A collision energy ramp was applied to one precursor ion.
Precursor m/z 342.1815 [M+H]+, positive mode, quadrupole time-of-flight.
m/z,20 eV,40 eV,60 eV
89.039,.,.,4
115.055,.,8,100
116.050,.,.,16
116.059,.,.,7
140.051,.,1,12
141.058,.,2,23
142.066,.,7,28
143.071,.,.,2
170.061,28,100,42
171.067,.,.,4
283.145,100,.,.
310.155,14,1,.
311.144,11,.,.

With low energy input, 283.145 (C17H19N2O2+) is the prominent product ion; with high energy input, 115.055 (C9H7+) is.
1. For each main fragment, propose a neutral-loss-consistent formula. 310.155 C18H20N3O2+; 283.145 C17H19N2O2+; 170.061 C11H8NO+; 142.066 C10H8N+; 141.058 C10H7N+; 140.051 C10H6N+; 116.050 C8H6N+; 115.055 C9H7+
2. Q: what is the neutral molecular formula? C19H23N3O3
3. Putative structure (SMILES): CNC(=O)C1(COC)CCCN1C(=O)c1ccc(C2(C#N)CC2)cc1
